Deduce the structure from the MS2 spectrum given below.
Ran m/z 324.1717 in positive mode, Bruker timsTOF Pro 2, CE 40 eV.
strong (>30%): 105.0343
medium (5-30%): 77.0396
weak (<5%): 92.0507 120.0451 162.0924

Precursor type [M+H]+; M(neutral) = 324.1717 - 1.0073 = 323.1644 Da.
27 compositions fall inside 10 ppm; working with C19H21N3O2 (+3.2 ppm; RDBE 11).
Product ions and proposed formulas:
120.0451 C7H6NO+, loss of C12H16N2O
105.0343 C7H5O+, loss of C12H17N3O; benzoyl
77.0396 C6H5+, loss of C13H17N3O2; phenyl
Fragment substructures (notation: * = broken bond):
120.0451 *C(=O)Cc1cccnc1
105.0343 *C(=O)c1ccccc1
77.0396 *c1ccccc1
Answer: C19H21N3O2, n1cccc(CC(=O)N2CCCN(C(=O)c3ccccc3)CC2)c1
